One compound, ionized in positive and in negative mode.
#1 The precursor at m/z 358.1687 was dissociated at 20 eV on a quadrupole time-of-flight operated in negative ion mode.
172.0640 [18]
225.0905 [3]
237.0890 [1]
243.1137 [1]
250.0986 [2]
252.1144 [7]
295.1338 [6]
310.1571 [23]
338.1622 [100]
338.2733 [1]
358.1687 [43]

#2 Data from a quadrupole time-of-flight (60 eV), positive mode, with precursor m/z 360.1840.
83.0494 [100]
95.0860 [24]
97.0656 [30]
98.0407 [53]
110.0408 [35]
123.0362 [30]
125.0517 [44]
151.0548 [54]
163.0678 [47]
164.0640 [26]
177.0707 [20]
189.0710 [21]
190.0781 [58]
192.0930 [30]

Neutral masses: 359.1760 from 358.1687 as [M-H]-; 359.1767 from 360.1840 as [M+H]+.
Which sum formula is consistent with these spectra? C18H22FN5O2. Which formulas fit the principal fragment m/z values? from the [M-H]- precursor, 338.1622 C18H20N5O2-. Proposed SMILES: n1nnc(C2CC2)n1-c1ccc(F)c(NC(=O)C(C)C2CCOCC2)c1.
